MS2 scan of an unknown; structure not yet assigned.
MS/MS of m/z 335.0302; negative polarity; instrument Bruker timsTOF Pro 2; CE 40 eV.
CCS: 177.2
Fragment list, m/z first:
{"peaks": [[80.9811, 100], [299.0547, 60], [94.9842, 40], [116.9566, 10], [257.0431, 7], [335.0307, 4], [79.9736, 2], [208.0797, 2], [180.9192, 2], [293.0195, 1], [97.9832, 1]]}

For [M-H]- the neutral molecule weighs 335.0302 + 1.0073 = 336.0375.
Mass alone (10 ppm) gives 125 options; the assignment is C12H17ClN2O3S2, error +1.7 ppm, RDBE 5.
Fragments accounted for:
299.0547 C12H15N2O3S2-, loss of hydrogen chloride (ClH)
257.0431 C10H13N2O2S2-, loss of C2H3ClO
116.9566 C4H2ClS-, loss of C8H14N2O3S
94.9842 C4HNS-, loss of C8H15ClNO3S
80.9811 C4HS-, loss of C8H15ClN2O3S
Spectrum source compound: CC(=O)N1CCC(CNS(=O)(=O)c2ccc(Cl)s2)CC1, C12H17ClN2O3S2.
